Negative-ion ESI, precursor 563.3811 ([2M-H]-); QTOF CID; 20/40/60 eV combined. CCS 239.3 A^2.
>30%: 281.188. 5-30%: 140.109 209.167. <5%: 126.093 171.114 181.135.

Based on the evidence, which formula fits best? C15H26N2O3. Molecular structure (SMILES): O=C(O)CCN1CCCN(C(=O)CC2CCCC2)CC1.
